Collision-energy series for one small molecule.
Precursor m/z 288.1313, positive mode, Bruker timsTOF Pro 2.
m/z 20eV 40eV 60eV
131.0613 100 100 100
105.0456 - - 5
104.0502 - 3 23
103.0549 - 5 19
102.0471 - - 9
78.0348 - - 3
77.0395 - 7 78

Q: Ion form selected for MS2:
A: [M+H]+
Q: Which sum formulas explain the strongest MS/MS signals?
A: 131.0613 C8H7N2+, 103.0549 C8H7+, 77.0395 C6H5+
Q: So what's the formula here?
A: C16H15F2N3
Q: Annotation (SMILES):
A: Fc1ccc(F)c(CCNCc2ccc3cn[nH]c3c2)c1
Q: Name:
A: [2-(2,5-difluorophenyl)ethyl][(1H-indazol-6-yl)methyl]amine
